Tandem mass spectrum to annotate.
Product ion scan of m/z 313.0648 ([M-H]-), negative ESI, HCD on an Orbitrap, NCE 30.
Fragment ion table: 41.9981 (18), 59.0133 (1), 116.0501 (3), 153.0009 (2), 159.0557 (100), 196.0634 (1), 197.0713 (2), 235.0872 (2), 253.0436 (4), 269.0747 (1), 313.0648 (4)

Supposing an [M-H]- ion, M works out to 313.0648 + 1.0073 = 314.0721 Da.
Q: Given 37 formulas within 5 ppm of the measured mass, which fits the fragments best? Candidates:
C16H14N2O3S -1.4 ppm, 100%
C10H15N6O2PS +1.9 ppm, 98%
C9H11FN8O2S +3.5 ppm, 98%
Top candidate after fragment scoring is C16H14N2O3S at -1.4 ppm with RDBE 11.
Reading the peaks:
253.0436 C14H9N2OS-, loss of acetic acid (C2H4O2)
159.0557 C9H7N2O-, loss of C7H6O2S
41.9981 CNO-, loss of C15H13NO2S; cyanate
Substructures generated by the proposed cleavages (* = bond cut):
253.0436 *C(NC(=O)c1ccc2cc[nH]c2c1)c1cccs1
159.0557 *NC(=O)c1ccc2cc[nH]c2c1
Output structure c12cc[nH]c1cc(C(=O)NC(CC(=O)O)c1cccs1)cc2, formula C16H14N2O3S.
